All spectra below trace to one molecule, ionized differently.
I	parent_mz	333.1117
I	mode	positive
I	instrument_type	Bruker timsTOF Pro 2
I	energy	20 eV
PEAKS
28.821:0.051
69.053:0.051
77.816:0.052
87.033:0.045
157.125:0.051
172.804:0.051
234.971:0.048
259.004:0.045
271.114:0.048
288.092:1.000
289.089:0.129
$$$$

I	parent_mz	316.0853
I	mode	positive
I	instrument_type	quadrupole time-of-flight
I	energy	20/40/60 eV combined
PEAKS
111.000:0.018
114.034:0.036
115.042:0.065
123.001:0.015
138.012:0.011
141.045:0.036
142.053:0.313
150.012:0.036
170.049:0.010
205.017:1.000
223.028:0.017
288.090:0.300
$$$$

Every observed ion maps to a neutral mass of 332.1044 from 333.1117 as [M+H]+, 332.1046 from 316.0853 as [M+H-NH3]+.
Q: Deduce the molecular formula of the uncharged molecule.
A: C16H17ClN4O2
Q: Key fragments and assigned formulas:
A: from the [M+H-NH3]+ precursor, 288.090 C15H15ClN3O+; 205.017 C10H6ClN2O+; 142.053 C9H6N2+; 141.045 C9H5N2+
Q: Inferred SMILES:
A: NC(=O)C1(NC(=O)c2ccn(-c3ccccc3Cl)n2)CCCC1
Q: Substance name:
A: N-(1-carbamoylcyclopentyl)-1-(2-chlorophenyl)-1H-pyrazole-3-carboxamide
